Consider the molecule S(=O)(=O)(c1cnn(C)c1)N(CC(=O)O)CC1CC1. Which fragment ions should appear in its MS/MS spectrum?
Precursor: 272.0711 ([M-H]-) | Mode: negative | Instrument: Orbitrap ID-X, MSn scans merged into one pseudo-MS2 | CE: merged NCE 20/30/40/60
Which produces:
{272.071, 159}
{214.065, 27}
{145.007, 606}
{102.973, 20}
{81.046, 1000}
{79.030, 30}
{65.014, 26}
{54.035, 118}
